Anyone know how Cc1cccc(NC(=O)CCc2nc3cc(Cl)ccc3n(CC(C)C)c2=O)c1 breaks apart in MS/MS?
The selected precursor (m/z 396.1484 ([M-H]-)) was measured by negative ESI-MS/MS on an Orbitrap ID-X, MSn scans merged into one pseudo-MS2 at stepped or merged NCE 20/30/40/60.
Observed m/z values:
big peaks [30-100%]: [263.0943 [C14H16ClN2O-]]
mid-size peaks [5-30%]: [170.0477 289.0737 [C15H14ClN2O2-] 232.0035 [C11H5ClN2O2-] 206.0242]
small peaks [0-5%]: [41.9982 [CNO-] 396.1476 [C22H23ClN3O2-]]
